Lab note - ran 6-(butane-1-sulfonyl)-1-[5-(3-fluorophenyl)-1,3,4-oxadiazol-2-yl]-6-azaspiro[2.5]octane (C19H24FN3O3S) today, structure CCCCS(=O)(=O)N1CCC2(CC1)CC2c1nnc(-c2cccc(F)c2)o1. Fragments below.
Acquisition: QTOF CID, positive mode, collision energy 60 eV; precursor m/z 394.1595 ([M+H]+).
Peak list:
above 30% of base peak: m/z 77.0390 [C6H5+]; 79.0544 [C6H7+]; 94.0657 [C6H8N+]; 95.0295 [C6H4F+]; 123.0247; 229.0777 [C13H10FN2O+]
5-30%: m/z 80.0496 [C5H6N+]; 81.0703 [C6H9+]; 91.0547 [C7H7+]; 95.0732 [C6H9N+]; 106.0655 [C7H8N+]; 108.0813 [C7H10N+]; 122.0407; 137.0514 [C7H6FN2+]; 231.0930 [C13H12FN2O+]; 243.0930 [C14H12FN2O+]
